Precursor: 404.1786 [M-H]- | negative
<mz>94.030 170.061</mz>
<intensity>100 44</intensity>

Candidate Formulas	C17H24FN9S (-0.2 ppm), C24H24FN3O2 (+1.5 ppm), C19H27N5O3S (+6.0 ppm), C14H28N7O5P (-7.6 ppm); 104 CHNOPSFCl formulas within 10 ppm
Formula	C24H24FN3O2
Precursor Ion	C24H23FN3O2-
Smiles	O=C(NC1CCN(Cc2ccccc2F)CC1)c1cccc(Oc2ccncc2)c1
Name	N-{1-[(2-fluorophenyl)methyl]piperidin-4-yl}-3-(pyridin-4-yloxy)benzamide
Instrument	Bruker timsTOF Pro 2
Collision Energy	40 eV
Ccs	213.6
